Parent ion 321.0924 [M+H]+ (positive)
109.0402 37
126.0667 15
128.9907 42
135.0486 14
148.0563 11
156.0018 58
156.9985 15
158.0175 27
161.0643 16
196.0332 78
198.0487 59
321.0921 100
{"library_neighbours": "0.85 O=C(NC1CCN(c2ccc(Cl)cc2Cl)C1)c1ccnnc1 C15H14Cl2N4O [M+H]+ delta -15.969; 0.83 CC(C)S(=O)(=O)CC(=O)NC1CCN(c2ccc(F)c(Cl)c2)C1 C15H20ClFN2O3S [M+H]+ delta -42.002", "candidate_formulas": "C11H16N2O9 (-1.4 ppm), C7H21ClN6O2S2 (-1.5 ppm), C15H14ClFN4O (+3.5 ppm), C14H15F3O5 (-6.4 ppm); 81 CHNOPSFCl formulas within 10 ppm", "formula": "C15H14ClFN4O", "groups": "amide; aniline nitrogen; benzene ring; pyrrolidine; aryl fluoride; aryl chloride", "smiles": "O=C(NC1CCN(c2ccc(F)c(Cl)c2)C1)c1ccnnc1", "instrument": "Bruker timsTOF Pro 2", "collision_energy": "20/40/60 eV combined", "ccs": "177.5"}
